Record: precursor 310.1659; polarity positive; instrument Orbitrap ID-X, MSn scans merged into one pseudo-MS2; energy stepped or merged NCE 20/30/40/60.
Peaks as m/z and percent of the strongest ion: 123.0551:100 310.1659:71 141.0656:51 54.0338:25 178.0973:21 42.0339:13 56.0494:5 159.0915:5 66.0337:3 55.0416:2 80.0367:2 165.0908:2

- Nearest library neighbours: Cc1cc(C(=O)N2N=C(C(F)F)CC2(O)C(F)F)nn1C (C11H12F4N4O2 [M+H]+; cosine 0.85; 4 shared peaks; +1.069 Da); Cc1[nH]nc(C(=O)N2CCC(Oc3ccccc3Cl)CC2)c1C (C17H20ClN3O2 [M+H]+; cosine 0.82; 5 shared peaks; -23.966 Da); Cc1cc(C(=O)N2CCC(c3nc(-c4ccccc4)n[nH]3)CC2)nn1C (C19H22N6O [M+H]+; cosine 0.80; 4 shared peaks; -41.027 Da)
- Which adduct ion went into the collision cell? [M+H]+
- Possible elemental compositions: C17H27NS2 (+0.4 ppm), C17H19N5O (-1.1 ppm), C16H23NO5 (+3.2 ppm); 11 CHNOPSFCl formulas within 5 ppm
- Which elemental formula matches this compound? C17H19N5O
- What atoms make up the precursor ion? C17H20N5O+
- Ring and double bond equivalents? 11
- Structure, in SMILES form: c1ccc2c(c1)nc(C)n2C1CN(C(=O)c2cc(C)n(C)n2)C1
